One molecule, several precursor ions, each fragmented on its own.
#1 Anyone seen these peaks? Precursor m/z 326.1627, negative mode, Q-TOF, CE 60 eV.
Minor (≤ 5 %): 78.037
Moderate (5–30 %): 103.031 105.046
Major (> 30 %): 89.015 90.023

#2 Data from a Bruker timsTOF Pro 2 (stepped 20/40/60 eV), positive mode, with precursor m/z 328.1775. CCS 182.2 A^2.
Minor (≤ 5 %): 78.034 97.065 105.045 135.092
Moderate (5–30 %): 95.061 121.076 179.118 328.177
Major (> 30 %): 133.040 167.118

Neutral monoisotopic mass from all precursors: 327.1700 from 326.1627 as [M-H]-, 327.1702 from 328.1775 as [M+H]+.
formula	C17H21N5O2
fragments	from the [M+H]+ precursor, 179.118 C10H15N2O+, 167.118 C9H15N2O+, 133.040 C7H5N2O+, 121.076 C7H9N2+, 95.061 C5H7N2+
name	5-cyano-1-methyl-N-{[(2R,3S)-2-(1-methyl-1H-pyrazol-5-yl)oxan-3-yl]methyl}-1H-pyrrole-2-carboxamide
smiles	Cn1nccc1C1OCCCC1CNC(=O)c1ccc(C#N)n1C
